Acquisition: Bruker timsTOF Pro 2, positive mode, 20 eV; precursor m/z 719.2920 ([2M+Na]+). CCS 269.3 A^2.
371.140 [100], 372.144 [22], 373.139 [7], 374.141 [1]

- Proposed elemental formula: C18H24N2O3S
